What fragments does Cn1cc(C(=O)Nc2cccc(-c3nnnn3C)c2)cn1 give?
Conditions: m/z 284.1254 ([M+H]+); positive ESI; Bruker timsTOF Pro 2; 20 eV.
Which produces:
| m/z | rel. int. | ion |
|---|---|---|
| 83.0607 | 13 | C4H7N2+ |
| 109.0400 | 52 | C5H5N2O+ |
| 227.0936 | 40 |  |
| 241.1093 | 100 |  |
| 256.1198 | 16 |  |
| 284.1260 | 27 | C13H14N7O+ |
